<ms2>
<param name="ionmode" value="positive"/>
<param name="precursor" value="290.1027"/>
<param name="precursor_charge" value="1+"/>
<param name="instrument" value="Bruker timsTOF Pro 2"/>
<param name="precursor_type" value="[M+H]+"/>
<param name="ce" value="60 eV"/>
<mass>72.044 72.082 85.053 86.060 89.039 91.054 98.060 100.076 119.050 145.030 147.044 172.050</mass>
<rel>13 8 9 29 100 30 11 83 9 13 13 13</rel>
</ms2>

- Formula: C15H15NO5
- What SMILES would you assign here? O=C(COc1ccc2ccc(=O)oc2c1)N1CCOCC1
